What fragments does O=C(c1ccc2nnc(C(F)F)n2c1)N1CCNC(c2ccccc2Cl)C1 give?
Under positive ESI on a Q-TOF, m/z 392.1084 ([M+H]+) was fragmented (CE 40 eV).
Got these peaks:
+++, above 30% of base peak | 196.032, 239.075
++, 5-30% | 154.043, 375.084 [C18H14ClF2N4O+]
+, below 5% | 119.025, 219.069, 349.067 [C16H12ClF2N4O+]
